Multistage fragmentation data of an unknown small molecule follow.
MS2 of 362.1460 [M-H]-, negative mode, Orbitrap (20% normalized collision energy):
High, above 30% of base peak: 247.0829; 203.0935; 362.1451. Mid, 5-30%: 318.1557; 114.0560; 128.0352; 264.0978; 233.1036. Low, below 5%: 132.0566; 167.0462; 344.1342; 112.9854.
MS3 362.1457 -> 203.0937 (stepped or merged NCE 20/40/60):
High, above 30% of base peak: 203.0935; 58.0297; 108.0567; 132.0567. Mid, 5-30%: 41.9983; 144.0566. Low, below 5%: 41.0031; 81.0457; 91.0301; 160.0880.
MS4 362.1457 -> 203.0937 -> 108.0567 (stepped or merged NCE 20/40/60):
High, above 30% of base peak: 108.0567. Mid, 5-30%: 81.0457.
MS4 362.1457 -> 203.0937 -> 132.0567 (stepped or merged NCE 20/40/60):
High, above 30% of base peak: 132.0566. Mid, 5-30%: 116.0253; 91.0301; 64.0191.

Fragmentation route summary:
C16H20N5O5- -(C6H9NO4)-> C10H11N4O- -(C5H5NO)-> C5H6N3-
C16H20N5O5- -(C6H9NO4)-> C10H11N4O- -(C3H5NO)-> C7H6N3-
Which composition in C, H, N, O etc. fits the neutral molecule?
C16H21N5O5
What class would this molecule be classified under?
Organic Polymers / Polypeptides
Q: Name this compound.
Pglu-his-pro
2D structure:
O=C1CCC(C(=O)NC(Cc2cnc[nH]2)C(=O)N2CCCC2C(=O)O)N1
